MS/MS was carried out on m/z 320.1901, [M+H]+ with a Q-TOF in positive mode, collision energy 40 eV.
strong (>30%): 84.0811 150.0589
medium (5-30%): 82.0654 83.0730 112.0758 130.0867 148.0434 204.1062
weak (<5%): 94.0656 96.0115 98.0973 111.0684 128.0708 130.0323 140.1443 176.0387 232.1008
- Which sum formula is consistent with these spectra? C15H29NO4S
- SMILES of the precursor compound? CCCCS(=O)(=O)N1CCC(C(=O)OCC(C)(C)C)CC1
- What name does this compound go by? 2,2-dimethylpropyl 1-(butane-1-sulfonyl)piperidine-4-carboxylate
